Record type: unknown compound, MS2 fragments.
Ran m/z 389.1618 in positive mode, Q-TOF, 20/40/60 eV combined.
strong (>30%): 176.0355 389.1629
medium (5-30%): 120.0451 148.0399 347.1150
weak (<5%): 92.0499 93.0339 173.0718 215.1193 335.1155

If [M+H]+ is correct, the neutral compound is 389.1618 - 1.0073 = 388.1545 Da.
Searched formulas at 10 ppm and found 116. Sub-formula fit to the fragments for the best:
C15H20N10OS +0.8 ppm, 100%
C20H25N2O4P -1.7 ppm, 100%
C22H20N4O3 +2.5 ppm, 100%
Candidate C22H20N4O3 preferred (+2.5 ppm, RDBE 15); candidates such as C15H20N10OS achieve the same coverage only with more heteroatom kinds.
Product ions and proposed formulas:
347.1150 C19H15N4O3+, loss of C3H6
176.0355 C9H6NO3+, loss of C13H15N3
148.0399 C8H6NO2+, loss of C14H15N3O
120.0451 C7H6NO+, loss of C15H15N3O2
Fragments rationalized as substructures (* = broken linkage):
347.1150 *Cc1cc(NC(=O)c2cccc3c2oc(=O)n3C)n(-c2ccccc2)n1
176.0355 *C(=O)c1cccc2c1oc(=O)n2C
148.0399 *c1cccc2c1oc(=O)n2C
Name: N-[3-(cyclopropylmethyl)-1-phenyl-1H-pyrazol-5-yl]-3-methyl-2-oxo-2,3-dihydro-1,3-benzoxazole-7-carboxamide; Formula: C22H20N4O3; SMILES: n1(-c2ccccc2)nc(CC2CC2)cc1NC(=O)c1cccc2c1oc(=O)n2C
